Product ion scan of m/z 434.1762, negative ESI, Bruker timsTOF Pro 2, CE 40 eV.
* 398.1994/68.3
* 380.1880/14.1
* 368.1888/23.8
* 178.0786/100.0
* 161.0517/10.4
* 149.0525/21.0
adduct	[M+Cl]-
candidate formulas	C21H26FN5O2 (-0.6 ppm), C16H26F5N5O (+2.6 ppm), C14H31F2N7S2 (+4.4 ppm), C21H29N5OS (-6.2 ppm), C16H26FN7O4 (+9.4 ppm); 62 CHNOPSFCl formulas within 10 ppm
formula	C21H26FN5O2
precursor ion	C21H26ClFN5O2-
neutral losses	ClH (hydrogen chloride) to 398.1994
smiles	CC(C)n1nccc1C1OCCCC1C(=O)NCCc1nc2cc(F)ccc2[nH]1
